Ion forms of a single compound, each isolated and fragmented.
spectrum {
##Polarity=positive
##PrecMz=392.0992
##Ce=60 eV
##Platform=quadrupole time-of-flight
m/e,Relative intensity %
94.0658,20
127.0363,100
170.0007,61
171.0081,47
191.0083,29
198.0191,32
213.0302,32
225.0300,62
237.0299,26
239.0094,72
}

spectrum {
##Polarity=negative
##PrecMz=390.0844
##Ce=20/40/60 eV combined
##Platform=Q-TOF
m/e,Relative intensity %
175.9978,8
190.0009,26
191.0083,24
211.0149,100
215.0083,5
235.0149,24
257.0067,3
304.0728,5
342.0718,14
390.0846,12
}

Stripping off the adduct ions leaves 391.0919 from 392.0992 as [M+H]+, 391.0917 from 390.0844 as [M-H]-.
Formula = C17H15F2N5O2S
Fragments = from the [M-H]- precursor, 211.0149 C9H5F2N2S-; 191.0083 C9H4FN2S-; 175.9978 C9H3FNS-
Smiles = N(C(=O)c1cn(CC2(C)COC2)nn1)c1nc(-c2cc(F)ccc2F)cs1
